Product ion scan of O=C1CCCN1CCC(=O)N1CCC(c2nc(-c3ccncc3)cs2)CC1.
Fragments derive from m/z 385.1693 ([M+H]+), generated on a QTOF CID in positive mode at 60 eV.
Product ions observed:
69.0337:40 70.0655:166 86.0602:27 98.0607:999 140.0709:34 163.0335:31 229.0799:44 246.1059:66
CCS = 186.4
